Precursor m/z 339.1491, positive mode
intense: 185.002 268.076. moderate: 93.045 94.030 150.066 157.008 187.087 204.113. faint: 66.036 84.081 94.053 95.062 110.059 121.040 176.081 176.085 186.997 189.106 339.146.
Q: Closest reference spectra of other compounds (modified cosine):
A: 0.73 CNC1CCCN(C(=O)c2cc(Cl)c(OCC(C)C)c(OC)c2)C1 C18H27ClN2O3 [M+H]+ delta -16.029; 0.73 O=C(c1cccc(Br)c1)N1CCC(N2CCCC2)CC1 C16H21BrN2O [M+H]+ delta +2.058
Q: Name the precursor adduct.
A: [M+H]+
Q: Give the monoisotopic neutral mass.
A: 338.1413
Q: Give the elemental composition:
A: C15H22N4O3S
Q: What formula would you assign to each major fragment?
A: 268.076 C11H14N3O3S+, 204.113 C11H14N3O+, 187.087 C11H11N2O+, 185.002 C6H5N2O3S+, 157.008 C5H5N2O2S+
Q: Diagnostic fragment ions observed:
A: 84.081 = tetrahydropyridinium (piperidine type)
Q: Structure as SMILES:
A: O=C(c1ccnc(S(N)(=O)=O)c1)N1CCCC(N2CCCC2)C1
Q: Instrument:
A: Bruker timsTOF Pro 2
Q: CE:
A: 40 eV
Q: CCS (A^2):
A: 181.2
